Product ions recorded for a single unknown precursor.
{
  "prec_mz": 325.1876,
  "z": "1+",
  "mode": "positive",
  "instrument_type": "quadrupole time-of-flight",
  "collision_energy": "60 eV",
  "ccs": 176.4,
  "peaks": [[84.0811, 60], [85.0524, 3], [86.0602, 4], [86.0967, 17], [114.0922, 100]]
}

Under [M+H]+, neutral M equals 325.1876 - 1.0073 = 324.1803 Da.
We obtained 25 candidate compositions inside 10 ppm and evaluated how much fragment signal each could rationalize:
C15H24N4O4 +1.8 ppm, 100%
C12H25FN4O5 -1.8 ppm, 100%
C13H29N2O5P -3.3 ppm, 100%
C14H29ClN2O4 -3.9 ppm, 100%
Rather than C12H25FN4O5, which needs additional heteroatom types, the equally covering C15H24N4O4 is selected (+1.8 ppm, RDBE 6).
Can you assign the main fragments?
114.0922 C6H12NO+, loss of C9H13N3O3
86.0967 C5H12N+, loss of C10H13N3O4
86.0602 C4H8NO+, loss of C11H17N3O3
84.0811 C5H10N+, loss of C10H15N3O4
Fragment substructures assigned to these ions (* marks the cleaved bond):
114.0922 *C1COCCN1CC
The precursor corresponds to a C15H24N4O4 species with structure CCc1noc(COC2CN(C(=O)C3COCCN3CC)C2)n1.
